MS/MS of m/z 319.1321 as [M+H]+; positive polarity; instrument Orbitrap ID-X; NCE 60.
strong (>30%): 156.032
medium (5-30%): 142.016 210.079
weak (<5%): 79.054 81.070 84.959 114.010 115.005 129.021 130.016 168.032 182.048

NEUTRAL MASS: 318.1247
PRECURSOR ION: C16H20ClN4O+
FORMULA: C16H19ClN4O
SMILES: n1cc(Cl)cnc1N1CCCC(COc2cccc(C)n2)C1
